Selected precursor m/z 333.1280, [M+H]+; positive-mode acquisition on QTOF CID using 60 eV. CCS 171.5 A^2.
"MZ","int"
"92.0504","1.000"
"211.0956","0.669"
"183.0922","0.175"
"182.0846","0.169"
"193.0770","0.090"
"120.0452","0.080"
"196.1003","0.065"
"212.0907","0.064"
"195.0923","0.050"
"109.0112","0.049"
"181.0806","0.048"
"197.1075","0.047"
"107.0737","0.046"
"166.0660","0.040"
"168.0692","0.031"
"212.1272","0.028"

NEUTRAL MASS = 332.1195
PRECURSOR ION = C17H21N2O3S+
FRAGMENTS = 197.1075 C13H13N2+; 195.0923 C13H11N2+; 193.0770 C13H9N2+; 183.0922 C12H11N2+; 120.0452 C7H6NO+; 109.0112 C6H5S+; 92.0504 C6H6N+
FORMULA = C17H20N2O3S
RDBE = 9
GROUPS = amide; benzene ring; pyridine
SMILES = CCN(C(=O)c1cncc(C)c1)c1ccccc1S(=O)(=O)CC
